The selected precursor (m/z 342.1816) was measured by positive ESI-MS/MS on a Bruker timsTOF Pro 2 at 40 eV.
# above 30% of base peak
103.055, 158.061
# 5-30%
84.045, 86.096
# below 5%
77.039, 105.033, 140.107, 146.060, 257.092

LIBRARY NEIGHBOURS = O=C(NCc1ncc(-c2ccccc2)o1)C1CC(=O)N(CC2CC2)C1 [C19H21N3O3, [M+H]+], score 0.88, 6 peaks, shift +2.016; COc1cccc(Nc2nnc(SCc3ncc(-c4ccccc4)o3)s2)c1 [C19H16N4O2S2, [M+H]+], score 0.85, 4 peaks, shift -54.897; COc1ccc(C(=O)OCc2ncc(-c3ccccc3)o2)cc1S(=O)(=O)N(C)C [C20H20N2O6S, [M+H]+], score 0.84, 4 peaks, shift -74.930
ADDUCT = [M+H]+
FORMULA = C19H23N3O3
FRAGMENTS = 158.061 C10H8NO+; 86.096 C5H12N+; 84.045 C4H6NO+
RDBE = 10
GROUPS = amide, lactam, benzene ring
SMILES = CC(C)CN1CC(C(=O)NCc2ncc(-c3ccccc3)o2)CC1=O
